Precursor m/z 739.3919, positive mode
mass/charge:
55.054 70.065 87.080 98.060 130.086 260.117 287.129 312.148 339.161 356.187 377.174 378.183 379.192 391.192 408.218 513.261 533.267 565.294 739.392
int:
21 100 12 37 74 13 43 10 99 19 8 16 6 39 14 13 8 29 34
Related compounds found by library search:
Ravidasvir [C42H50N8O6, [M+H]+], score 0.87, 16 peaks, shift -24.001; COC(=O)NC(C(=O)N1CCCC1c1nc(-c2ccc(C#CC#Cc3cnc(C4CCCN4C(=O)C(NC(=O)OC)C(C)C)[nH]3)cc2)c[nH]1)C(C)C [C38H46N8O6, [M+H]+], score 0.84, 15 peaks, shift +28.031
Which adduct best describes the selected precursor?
[M+H]+
What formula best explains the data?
C40H50N8O6
Main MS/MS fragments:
391.192 C26H23N4+; 356.187 C22H22N5+; 339.161 C22H19N4+; 287.129 C18H15N4+; 130.086 C6H12NO2+; 98.060 C5H8NO+; 70.065 C4H8N+; 55.054 C4H7+
Proposed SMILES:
COC(=O)NC(C(=O)N1CCCC1c1ncc(-c2ccc(-c3ccc(-c4cnc(C5CCCN5C(=O)C(NC(=O)OC)C(C)C)[nH]4)cc3)cc2)[nH]1)C(C)C
So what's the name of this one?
Daclatasvir
Which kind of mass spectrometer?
Orbitrap ID-X
Energy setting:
merged NCE 20/45/60
